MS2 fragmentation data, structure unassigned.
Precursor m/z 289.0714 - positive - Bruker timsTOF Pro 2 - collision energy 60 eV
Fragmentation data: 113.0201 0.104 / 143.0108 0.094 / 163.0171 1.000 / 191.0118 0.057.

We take [M+H]+, so the intact neutral weighs 289.0714 - 1.0073 = 288.0641 Da.
formula_candidates=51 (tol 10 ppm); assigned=C11H8F4N4O; error=+2.4 ppm; rdbe=8
Top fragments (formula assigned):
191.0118 C8H3F4O+, loss of C3H6N4
163.0171 C7H3F4+, loss of C4H6N4O
143.0108 C7H2F3+, loss of C4H7FN4O
Portions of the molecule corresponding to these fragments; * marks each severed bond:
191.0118 *C(=O)c1ccc(F)cc1C(F)(F)F
163.0171 *c1ccc(F)cc1C(F)(F)F
Structure: Cc1nc(NC(=O)c2ccc(F)cc2C(F)(F)F)n[nH]1 (C11H8F4N4O).
